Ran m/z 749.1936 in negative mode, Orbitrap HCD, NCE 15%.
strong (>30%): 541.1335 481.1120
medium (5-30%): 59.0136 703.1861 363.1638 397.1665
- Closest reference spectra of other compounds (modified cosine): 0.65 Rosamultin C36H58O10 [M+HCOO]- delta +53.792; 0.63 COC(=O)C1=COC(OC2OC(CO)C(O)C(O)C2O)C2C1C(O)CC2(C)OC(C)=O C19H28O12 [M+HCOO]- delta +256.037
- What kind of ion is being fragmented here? [M+HCOO]-
- Write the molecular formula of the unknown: C33H36O17
- Which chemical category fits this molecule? Flavonoid glycosides
- Notes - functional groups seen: ester, phenol, alcohol, methoxy, glycoside, benzene ring
- Putative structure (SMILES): c1(O)cc2oc(-c3ccc(OC4OC(CO)C(O)C(O)C4O)cc3)cc(=O)c2c(OC)c1C1OCC(OC(C)=O)C(OC(C)=O)C1OC(C)=O
